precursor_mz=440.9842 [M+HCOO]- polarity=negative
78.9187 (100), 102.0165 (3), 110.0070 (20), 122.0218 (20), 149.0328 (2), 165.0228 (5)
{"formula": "C12H12BrF3N4OS", "fragments": "110.0070 C5H4NS-, 78.9187 Br-", "smiles": "n1cc(C(F)(F)F)c(CNC(=O)NCc2ccc(Br)s2)n1C", "instrument": "Bruker timsTOF Pro 2", "collision_energy": "60 eV", "ccs": "186.7"}
